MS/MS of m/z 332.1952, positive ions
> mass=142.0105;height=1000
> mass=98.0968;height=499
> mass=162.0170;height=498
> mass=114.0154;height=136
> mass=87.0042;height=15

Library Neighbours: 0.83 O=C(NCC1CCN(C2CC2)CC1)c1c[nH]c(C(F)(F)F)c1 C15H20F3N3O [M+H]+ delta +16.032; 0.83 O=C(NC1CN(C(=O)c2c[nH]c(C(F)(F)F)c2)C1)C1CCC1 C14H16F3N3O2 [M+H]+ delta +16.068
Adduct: [M+H]+
Formula: C16H24F3N3O
Precursor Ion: C16H25F3N3O+
Groups: amide, tertiary amine, piperidine, trifluoromethyl
Smiles: CC(C)N(C)CC1CCN(C(=O)c2c[nH]c(C(F)(F)F)c2)CC1
Instrument: Bruker timsTOF Pro 2
Collision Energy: 60 eV
Ccs: 175.7
